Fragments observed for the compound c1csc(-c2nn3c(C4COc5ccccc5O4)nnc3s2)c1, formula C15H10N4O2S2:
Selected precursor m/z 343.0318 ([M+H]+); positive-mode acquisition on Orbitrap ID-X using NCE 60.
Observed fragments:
peak 95.9898 I=10 | peak 114.9666 I=4 | peak 121.0279 I=20 = C7H5O2+ | peak 123.0007 I=100 | peak 124.0085 I=5 | peak 126.9666 I=8 | peak 181.9838 I=5 | peak 235.0106 I=15 = C9H7N4S2+
